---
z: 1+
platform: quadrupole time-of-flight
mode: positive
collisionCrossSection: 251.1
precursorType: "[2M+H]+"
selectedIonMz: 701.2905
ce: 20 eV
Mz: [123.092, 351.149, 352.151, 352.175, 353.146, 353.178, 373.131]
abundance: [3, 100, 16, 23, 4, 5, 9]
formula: C16H22N4O3S
fragments: 123.092 C7H11N2+
smiles: CSc1nc(C)c(CCC(=O)OCCc2c(C)n[nH]c2C)c(=O)[nH]1
